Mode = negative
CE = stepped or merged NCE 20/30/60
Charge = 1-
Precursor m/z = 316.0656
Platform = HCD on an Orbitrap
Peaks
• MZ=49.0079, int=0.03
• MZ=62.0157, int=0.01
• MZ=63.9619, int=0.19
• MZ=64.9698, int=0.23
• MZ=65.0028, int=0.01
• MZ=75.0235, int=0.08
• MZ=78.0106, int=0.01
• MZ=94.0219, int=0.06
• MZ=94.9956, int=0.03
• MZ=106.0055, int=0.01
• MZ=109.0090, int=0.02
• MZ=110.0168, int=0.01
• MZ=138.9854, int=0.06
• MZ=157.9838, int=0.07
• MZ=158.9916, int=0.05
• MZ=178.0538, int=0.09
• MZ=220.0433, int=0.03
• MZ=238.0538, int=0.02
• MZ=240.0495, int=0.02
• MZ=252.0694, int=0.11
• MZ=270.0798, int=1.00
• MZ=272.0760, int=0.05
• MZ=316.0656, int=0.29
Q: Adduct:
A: [M-H]-
Q: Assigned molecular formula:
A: C13H16FNO5S
Q: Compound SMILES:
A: COC1CCN(S(=O)(=O)c2ccc(C(=O)O)cc2F)CC1
